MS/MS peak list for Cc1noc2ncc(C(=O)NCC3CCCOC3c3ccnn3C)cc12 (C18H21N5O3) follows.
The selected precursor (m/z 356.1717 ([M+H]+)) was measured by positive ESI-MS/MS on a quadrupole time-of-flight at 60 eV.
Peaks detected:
strong (>30%): 94.065 [C6H8N+] 95.061 [C5H7N2+] 121.076 [C7H9N2+] 122.084 [C7H10N2+] 133.040 [C7H5N2O+] 134.024 161.035 [C8H5N2O2+] 167.119 [C9H15N2O+]
medium (5-30%): 105.045 [C6H5N2+] 106.065 [C7H8N+] 133.077 [C8H9N2+]
CCS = 190.4
